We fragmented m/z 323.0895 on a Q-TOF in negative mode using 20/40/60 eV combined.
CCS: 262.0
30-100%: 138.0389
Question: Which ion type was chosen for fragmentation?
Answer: [M-H]-
Question: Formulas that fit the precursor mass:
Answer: C9H19F3N2O5S (+0.3 ppm), C15H20N2O2S2 (+0.5 ppm), C9H17ClN6O5 (+5.8 ppm), C12H21ClF4OS (+9.3 ppm); 75 CHNOPSFCl formulas within 10 ppm
Question: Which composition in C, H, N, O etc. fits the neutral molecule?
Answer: C15H20N2O2S2
Question: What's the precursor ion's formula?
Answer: C15H19N2O2S2-
Question: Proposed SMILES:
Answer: Cc1nc(C)c(C(C)N(C)Cc2cc(C(=O)O)sc2C)s1
